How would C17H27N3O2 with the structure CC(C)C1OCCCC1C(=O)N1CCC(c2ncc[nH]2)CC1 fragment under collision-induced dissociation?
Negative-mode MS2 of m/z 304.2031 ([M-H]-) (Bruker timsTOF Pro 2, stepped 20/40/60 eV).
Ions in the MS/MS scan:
strong (>30%): 121.077 [C7H9N2-] 150.104 [C8H12N3-] 304.204 [C17H26N3O2-]
medium (5-30%): 106.054 [C6H6N2-]
weak (<5%): 133.077 [C8H9N2-] 148.088 [C8H10N3-]
Ion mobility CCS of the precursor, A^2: 181.8
